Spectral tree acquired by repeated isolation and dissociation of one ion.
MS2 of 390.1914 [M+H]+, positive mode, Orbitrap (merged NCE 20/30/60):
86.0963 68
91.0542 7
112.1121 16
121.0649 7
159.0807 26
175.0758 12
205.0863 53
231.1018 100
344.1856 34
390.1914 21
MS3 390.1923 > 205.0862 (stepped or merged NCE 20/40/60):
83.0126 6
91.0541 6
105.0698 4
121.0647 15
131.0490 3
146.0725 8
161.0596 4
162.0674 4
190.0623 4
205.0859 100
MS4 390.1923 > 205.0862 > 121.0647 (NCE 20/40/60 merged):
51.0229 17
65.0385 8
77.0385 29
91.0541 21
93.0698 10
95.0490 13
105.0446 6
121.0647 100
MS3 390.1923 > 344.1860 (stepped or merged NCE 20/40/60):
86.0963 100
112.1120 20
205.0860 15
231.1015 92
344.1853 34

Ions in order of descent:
C21H28NO6+ -(C9H15NO3)-> C12H13O3+ -(C4H4O2)-> C8H9O+
C21H28NO6+ -(CH2O2)-> C20H26NO4+
- Formula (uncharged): C21H27NO6
- SMILES: c1(OC(C)C(=O)NC(CC(C)C)C(=O)O)ccc2c(CC)cc(=O)oc2c1C
- Chemical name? EiM07-16861
